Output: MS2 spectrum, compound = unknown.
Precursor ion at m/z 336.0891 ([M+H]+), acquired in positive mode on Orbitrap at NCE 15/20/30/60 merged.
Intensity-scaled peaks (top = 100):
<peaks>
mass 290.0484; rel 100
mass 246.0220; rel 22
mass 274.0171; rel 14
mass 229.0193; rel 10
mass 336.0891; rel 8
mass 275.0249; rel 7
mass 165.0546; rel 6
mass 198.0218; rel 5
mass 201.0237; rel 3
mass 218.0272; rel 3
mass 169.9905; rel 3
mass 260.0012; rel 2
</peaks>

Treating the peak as [M+H]+ leaves a neutral of 336.0891 - 1.0073 = 335.0818 Da.
Elemental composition C16H17NO5S (-2.7 ppm, RDBE 9), picked from 39 formulas within 5 ppm.
Fragment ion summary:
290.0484 C14H12NO4S+, loss of ethanol (C2H6O)
275.0249 C13H9NO4S+, loss of C3H9O
274.0171 C13H8NO4S+, loss of C3H10O
246.0220 C12H8NO3S+, loss of C4H10O2
229.0193 C12H7NO2S+, loss of C4H11O3
198.0218 C8H8NO3S+, loss of C8H10O2
165.0546 C9H9O3+, loss of C7H9NO2S
Likely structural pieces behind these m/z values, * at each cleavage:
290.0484 *C(=O)c1nc(C)sc1C(=O)c1ccc(OC)c(OC)c1
198.0218 *C(=O)c1sc(C)nc1C(=O)OCC
165.0546 *C(=O)c1ccc(OC)c(OC)c1
The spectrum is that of Ethyl 5-(3,4-dimethoxybenzoyl)-2-methyl-1,3-thiazole-4-carboxylate, C16H17NO5S, SMILES CCOC(=O)c1nc(C)sc1C(=O)c1ccc(OC)c(OC)c1.
